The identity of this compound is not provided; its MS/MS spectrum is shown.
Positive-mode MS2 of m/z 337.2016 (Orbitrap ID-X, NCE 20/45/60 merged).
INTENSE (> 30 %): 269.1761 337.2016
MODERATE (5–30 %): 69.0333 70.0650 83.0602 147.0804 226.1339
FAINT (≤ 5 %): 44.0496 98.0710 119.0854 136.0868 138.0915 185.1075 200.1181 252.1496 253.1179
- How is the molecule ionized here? [M+H]+
- Chemical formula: C20H24N4O
- Give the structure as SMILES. Cc1ccc(-c2ccc(N3CCN(C(=O)C4CC4)CC3)nn2)c(C)c1
